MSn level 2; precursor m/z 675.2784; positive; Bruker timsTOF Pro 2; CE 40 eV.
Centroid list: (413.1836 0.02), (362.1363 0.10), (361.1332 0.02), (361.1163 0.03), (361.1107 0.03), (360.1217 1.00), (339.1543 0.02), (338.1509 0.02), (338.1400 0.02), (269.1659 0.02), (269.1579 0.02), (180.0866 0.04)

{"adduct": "[2M+H]+", "formula": "C18H16FN5O", "smiles": "CC(NC(=O)Cc1c[nH]c2cc(F)ccc12)c1nnc2ccccn12"}
